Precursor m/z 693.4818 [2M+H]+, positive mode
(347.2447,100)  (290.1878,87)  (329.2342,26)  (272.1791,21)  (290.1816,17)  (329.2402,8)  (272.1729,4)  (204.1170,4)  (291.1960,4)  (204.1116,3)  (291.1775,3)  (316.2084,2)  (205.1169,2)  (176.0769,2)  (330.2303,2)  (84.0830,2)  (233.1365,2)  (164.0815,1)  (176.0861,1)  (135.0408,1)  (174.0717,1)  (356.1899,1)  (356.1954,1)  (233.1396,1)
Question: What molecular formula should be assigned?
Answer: C19H30N4O2
Question: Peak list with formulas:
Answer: 347.2447 C19H31N4O2+, 329.2342 C19H29N4O+, 290.1878 C16H24N3O2+, 204.1116 C11H14N3O+
Question: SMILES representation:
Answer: CN1CCN(c2cc(C(=O)NCCC3CCCCC3O)ccn2)CC1
Question: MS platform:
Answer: Bruker timsTOF Pro 2
Question: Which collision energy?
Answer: 60 eV
Question: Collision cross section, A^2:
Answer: 267.0
